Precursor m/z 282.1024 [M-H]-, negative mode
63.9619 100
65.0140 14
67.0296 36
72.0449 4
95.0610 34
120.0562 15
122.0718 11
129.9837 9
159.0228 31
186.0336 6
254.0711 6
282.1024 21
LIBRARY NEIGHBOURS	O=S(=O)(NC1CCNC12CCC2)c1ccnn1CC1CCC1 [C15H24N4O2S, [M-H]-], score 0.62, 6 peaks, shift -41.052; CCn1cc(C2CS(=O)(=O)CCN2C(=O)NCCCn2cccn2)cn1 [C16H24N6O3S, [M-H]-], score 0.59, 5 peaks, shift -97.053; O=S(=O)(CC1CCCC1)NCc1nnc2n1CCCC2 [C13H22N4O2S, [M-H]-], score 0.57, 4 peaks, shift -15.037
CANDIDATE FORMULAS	C11H17N5O2S (-2.2 ppm), C10H21NO6S (+2.5 ppm), C12H23Cl2NO2 (-3.2 ppm); 12 CHNOPSFCl formulas within 5 ppm
FORMULA	C11H17N5O2S
FRAGMENTS	95.0610 C5H7N2-, 67.0296 C3H3N2-, 63.9619 O2S-
SMILES	Cc1nn(C)c(NS(=O)(=O)c2cnn(CC)c2)c1C
INSTRUMENT	Orbitrap ID-X
COLLISION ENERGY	45% (normalized)
